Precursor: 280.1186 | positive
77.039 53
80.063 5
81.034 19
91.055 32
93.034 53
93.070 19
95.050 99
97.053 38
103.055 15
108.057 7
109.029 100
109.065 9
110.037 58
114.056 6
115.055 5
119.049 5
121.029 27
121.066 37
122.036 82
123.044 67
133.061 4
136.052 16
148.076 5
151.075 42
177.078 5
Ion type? [M+H]+. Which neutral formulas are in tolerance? C14H17NO5 (+2.3 ppm), C12H22FNOS2 (-4.9 ppm), C13H18N3O2P (-8.4 ppm), C14H18ClN3O (-9.0 ppm); 19 CHNOPSFCl formulas within 10 ppm. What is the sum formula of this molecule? C14H17NO5. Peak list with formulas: 123.044 C7H7O2+, 122.036 C7H6O2+, 110.037 C6H6O2+, 109.029 C6H5O2+, 95.050 C6H7O+. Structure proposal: CCOc1ccccc1OCC(=O)NC1(C(=O)O)CC1. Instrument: Bruker timsTOF Pro 2. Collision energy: 40 eV.
